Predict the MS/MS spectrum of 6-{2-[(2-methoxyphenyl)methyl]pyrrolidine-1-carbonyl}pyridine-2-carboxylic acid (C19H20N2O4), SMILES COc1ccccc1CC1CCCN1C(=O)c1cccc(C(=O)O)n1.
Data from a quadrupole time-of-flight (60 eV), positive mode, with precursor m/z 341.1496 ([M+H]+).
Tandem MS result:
# s > 30 %
91.0550 [C7H7+], 94.0295 [C5H4NO+], 122.0243 [C6H4NO2+]
# m 5–30 %
77.0395 [C6H5+], 121.0655 [C8H9O+]
# w ≤ 5 %
66.0349 [C4H4N+], 78.0343 [C5H4N+], 115.0548 [C9H7+], 128.0624 [C10H8+], 131.0496 [C9H7O+], 145.0653 [C10H9O+], 146.0715 [C10H10O+]
Ion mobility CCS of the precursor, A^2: 174.5
